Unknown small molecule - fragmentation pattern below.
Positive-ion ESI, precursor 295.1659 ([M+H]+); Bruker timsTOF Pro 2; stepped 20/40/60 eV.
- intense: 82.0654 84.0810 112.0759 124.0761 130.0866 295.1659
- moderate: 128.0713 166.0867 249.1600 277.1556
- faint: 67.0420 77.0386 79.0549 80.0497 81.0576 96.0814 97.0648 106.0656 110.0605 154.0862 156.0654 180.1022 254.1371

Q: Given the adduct [M+H]+, what is the neutral mass? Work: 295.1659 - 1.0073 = 294.1586 Da.
Only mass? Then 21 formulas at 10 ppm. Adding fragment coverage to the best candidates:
C8H22N8O2S -0.1 ppm, 96%
C15H22N2O4 +2.3 ppm, 100%
C8H19FN8O3 +7.5 ppm, 89%
Formula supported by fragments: C15H22N2O4, +2.3 ppm, RDBE 6.
With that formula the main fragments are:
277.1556 C15H21N2O3+, loss of water (H2O)
249.1600 C14H21N2O2+, loss of formic acid (or H2O + CO) (CH2O2)
166.0867 C9H12NO2+, loss of C6H11NO2
130.0866 C6H12NO2+, loss of C9H11NO2
128.0713 C6H10NO2+, loss of C9H13NO2
124.0761 C7H10NO+, loss of C8H13NO3
112.0759 C6H10NO+, loss of C9H13NO3
84.0810 C5H10N+, loss of C10H13NO4; tetrahydropyridinium (piperidine type)
82.0654 C5H8N+, loss of C10H15NO4
Everything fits Cc1noc(C)c1C(C)CC(=O)N1CCCC(C(=O)O)C1, a C15H22N2O4 molecule.
